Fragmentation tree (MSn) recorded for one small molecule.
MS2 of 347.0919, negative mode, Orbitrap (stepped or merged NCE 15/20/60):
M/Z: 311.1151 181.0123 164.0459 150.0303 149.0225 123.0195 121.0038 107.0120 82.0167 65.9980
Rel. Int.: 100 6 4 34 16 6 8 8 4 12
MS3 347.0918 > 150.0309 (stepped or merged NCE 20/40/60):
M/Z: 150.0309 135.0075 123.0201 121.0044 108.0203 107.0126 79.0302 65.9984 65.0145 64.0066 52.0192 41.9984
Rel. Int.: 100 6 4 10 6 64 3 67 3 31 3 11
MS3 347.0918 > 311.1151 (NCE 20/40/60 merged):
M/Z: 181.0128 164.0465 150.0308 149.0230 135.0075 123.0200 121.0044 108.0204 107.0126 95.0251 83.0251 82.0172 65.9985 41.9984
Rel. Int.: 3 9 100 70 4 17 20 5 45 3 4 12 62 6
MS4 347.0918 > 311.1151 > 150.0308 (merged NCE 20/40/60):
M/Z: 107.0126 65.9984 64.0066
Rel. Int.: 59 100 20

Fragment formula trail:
C16H16ClN4O3- -(C10H12ClNO)-> C6H4N3O2-
C16H16ClN4O3- -(ClH)-> C16H15N4O3- -(C10H11NO)-> C6H4N3O2-
Which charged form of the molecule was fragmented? [M+Cl]-. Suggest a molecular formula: C16H16N4O3. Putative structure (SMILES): Cc1cccc(C)c1NC(=O)Cn1cnc2onc(C)c2c1=O. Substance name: N-(2,6-DIMETHYLPHENYL)-2-{3-METHYL-4-OXO-4H,5H-[1,2]OXAZOLO[5,4-D]PYRIMIDIN-5-YL}ACETAMIDE.
